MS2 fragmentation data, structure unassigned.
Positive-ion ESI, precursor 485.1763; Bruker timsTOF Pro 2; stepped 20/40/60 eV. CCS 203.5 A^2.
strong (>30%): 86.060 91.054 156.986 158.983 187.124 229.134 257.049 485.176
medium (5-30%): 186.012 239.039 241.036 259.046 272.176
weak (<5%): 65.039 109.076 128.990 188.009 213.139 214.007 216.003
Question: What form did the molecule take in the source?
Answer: [M+H]+
Question: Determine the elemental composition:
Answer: C25H26ClFN4O3
Question: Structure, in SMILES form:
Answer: Cc1nn(Cc2ccccc2)c(C)c1C1COCCN1C(=O)CNC(=O)c1c(F)cccc1Cl
Question: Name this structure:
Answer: N-{2-[3-(1-benzyl-3,5-dimethyl-1H-pyrazol-4-yl)morpholin-4-yl]-2-oxoethyl}-2-chloro-6-fluorobenzamide
